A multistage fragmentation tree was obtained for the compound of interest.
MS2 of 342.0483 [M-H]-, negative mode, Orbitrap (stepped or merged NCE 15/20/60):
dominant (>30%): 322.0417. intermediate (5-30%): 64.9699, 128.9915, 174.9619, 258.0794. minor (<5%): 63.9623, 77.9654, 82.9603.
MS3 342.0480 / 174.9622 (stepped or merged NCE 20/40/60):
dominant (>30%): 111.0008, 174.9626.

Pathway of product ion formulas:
C14H14ClFN3O2S-, minus C8H10FN3 gives C6H4ClO2S-
Which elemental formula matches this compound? C14H15ClFN3O2S
Candidate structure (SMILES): O=S(=O)(c1cc(Cl)ccc1F)N1CCCC(c2ncc[nH]2)C1
